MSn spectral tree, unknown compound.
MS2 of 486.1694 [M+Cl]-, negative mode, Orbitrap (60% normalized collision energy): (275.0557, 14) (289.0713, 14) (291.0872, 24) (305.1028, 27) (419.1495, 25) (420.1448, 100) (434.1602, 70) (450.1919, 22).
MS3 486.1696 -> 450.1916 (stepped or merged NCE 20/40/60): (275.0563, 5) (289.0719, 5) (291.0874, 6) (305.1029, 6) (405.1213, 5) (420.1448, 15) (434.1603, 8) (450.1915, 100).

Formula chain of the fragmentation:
C27H25ClN5O2- -(ClH)-> C27H24N5O2-
FORMULA	C27H25N5O2
SMILES	COc1ccc2c(Nc3cc(NC(=O)c4cccc(C(C)(C)C#N)c4)ccc3C)ncnc2c1
